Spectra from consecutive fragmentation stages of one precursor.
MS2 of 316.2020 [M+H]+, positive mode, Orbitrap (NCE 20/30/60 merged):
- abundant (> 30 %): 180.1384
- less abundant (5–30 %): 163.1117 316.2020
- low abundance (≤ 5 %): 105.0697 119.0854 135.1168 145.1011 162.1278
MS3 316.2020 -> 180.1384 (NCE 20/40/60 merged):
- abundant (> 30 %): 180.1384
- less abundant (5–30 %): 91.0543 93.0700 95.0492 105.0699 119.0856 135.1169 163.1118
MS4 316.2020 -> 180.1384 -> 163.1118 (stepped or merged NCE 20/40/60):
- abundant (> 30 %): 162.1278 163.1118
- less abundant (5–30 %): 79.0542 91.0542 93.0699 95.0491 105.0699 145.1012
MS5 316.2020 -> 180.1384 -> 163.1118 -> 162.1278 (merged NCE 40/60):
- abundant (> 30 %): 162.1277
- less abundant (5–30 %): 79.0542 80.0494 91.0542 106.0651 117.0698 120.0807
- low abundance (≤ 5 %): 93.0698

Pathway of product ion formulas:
C18H26N3O2+ -(C7H8N2O)-> C11H18NO+ -(H3N)-> C11H15O+
Elemental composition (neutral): C18H25N3O2
What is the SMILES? N#CC1CC2CC2N1C(=O)C(N)C12CC3CC(CC(O)(C3)C1)C2
Any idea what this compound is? Saxagliptin
